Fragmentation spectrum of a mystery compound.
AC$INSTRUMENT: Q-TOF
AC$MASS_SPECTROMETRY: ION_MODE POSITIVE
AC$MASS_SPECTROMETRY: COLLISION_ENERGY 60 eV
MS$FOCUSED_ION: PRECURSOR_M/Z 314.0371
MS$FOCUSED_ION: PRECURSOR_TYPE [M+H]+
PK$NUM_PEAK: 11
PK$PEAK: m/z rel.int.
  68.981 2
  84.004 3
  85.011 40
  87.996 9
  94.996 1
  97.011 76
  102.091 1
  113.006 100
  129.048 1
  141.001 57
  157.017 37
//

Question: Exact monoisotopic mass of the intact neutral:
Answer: 313.0288
Question: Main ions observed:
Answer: 157.017 C6H6ClN2O+, 141.001 C6H5O2S+, 113.006 C5H5OS+, 97.011 C5H5S+, 85.011 C4H5S+
Question: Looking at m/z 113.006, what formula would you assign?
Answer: C5H5OS+
Question: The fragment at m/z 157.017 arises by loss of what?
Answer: C6H7NO2S
Question: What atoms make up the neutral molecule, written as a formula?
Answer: C12H12ClN3O3S
Question: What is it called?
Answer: 5-{[(4-chloro-1,5-dimethyl-1H-pyrazol-3-yl)formamido]methyl}thiophene-2-carboxylic acid
Question: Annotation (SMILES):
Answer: Cc1c(Cl)c(C(=O)NCc2ccc(C(=O)O)s2)nn1C
